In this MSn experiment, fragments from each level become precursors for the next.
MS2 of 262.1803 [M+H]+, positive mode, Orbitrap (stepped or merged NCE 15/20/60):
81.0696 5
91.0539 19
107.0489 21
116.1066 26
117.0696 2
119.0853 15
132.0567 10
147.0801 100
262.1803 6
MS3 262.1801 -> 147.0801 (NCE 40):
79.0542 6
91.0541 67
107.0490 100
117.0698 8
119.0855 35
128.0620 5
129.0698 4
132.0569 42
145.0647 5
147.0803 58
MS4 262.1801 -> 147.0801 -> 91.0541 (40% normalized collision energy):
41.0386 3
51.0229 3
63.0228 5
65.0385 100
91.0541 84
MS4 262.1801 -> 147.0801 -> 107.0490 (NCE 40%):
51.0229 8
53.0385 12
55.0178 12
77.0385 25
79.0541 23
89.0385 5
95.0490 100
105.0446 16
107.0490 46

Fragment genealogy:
C16H24NO2+ -(C6H13NO)-> C10H11O+ -(C3H4O)-> C7H7+
C16H24NO2+ -(C6H13NO)-> C10H11O+ -(C3H4)-> C7H7O+
- Neutral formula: C16H23NO2
- Proposed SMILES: C1(NC2CCC(O)CC2)CCCc2ccc(O)cc21
